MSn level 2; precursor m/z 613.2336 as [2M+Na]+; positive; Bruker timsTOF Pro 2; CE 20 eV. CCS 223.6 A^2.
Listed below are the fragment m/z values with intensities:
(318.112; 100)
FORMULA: C15H18FNO4
